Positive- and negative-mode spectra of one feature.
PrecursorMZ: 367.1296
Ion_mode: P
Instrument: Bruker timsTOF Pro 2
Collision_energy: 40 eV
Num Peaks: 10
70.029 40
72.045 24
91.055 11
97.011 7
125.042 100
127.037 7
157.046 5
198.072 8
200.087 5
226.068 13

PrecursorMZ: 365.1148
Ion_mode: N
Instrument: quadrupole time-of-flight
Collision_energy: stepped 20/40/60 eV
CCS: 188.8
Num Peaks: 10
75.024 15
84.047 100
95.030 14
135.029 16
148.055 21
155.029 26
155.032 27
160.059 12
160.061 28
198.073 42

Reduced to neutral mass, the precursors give 366.1223 from 367.1296 as [M+H]+; 366.1221 from 365.1148 as [M-H]-.
Molecular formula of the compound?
C18H20F2N2O2S
Which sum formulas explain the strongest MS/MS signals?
from the [M+H]+ precursor, 198.072 C10H10F2NO+; 125.042 C7H9S+; 91.055 C7H7+; 72.045 C3H6NO+; 70.029 C3H4NO+
Identify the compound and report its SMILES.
Fc1ccc(C2CN(C(=O)NCc3ccc(CC)s3)CCO2)c(F)c1
